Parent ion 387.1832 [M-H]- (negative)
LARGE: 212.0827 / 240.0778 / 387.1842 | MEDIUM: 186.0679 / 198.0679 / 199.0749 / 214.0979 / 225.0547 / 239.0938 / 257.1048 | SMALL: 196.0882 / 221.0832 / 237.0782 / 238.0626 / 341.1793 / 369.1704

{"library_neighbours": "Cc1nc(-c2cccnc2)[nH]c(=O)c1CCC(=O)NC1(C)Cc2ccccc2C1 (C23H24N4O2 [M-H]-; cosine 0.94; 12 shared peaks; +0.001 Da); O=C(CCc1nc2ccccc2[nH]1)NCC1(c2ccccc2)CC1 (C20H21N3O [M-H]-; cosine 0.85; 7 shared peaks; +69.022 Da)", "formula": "C23H24N4O2", "fragments": "257.1048 C13H13N4O2-; 240.0778 C13H10N3O2-; 239.0938 C13H11N4O-; 225.0547 C12H7N3O2-; 214.0979 C12H12N3O-; 212.0827 C12H10N3O-; 198.0679 C11H8N3O-; 186.0679 C10H8N3O-", "smiles": "O=C(CCc1c(C)nc(-c2ccncc2)[nH]c1=O)NC1Cc2ccccc2C1C", "instrument": "Bruker timsTOF Pro 2", "collision_energy": "40 eV", "ccs": "199.5"}
